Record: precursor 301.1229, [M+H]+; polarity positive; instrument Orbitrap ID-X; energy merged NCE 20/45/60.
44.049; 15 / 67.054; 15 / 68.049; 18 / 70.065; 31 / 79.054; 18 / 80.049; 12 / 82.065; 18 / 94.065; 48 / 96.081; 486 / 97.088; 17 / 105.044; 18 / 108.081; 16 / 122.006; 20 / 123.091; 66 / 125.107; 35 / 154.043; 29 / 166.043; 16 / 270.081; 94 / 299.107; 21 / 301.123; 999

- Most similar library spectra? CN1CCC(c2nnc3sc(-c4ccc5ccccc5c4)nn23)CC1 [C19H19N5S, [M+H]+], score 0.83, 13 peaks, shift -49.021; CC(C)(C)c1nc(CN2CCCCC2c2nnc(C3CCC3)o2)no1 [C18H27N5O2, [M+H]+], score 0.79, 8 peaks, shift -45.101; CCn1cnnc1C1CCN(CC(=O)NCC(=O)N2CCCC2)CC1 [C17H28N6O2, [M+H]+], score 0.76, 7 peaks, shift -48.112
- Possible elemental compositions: C14H16N6S (-0.3 ppm), C12H25ClO4S (-1.9 ppm), C13H20N2O4S (+4.1 ppm); 23 CHNOPSFCl formulas within 5 ppm
- Neutral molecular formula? C14H16N6S
- Annotation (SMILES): C1CN(C)CCC1c1nnc2sc(-c3ccncc3)nn12
